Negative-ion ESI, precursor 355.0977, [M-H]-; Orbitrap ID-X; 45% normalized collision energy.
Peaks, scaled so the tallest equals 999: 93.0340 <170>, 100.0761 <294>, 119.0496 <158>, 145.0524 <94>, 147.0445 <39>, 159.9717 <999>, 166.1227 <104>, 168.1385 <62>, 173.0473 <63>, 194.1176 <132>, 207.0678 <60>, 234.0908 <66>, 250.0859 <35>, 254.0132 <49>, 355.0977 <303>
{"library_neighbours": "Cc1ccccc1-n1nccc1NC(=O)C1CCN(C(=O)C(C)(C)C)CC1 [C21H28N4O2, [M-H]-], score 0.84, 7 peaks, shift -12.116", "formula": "C17H22Cl2N2O2", "fragments": "194.1176 C11H16NO2-, 166.1227 C10H16NO-, 159.9717 C6H4Cl2N-, 100.0761 C5H10NO-, 93.0340 C6H5O-", "rdbe": "7"}
